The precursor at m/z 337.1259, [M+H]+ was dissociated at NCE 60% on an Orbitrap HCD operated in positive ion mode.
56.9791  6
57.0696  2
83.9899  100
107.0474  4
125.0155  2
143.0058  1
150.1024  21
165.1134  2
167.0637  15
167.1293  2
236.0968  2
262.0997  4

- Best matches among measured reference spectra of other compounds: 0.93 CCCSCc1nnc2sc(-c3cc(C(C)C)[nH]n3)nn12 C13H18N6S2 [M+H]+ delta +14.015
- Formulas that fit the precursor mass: C13H21F5O2S (+1.1 ppm), C14H20N6S2 (-1.4 ppm), C9H20F3N4O4P (+3.6 ppm), C14H23ClFN2O2P (+4.9 ppm); 35 CHNOPSFCl formulas within 5 ppm
- What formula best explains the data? C14H20N6S2
- Which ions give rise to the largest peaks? 262.0997 C11H14N6S+; 56.9791 C2HS+
- Key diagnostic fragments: 57.0696 = butyl cation
- Can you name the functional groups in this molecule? thioether, pyrazole
- Identify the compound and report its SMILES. c1c(-c2nn3c(CSC(C)C)nnc3s2)n[nH]c1CC(C)C
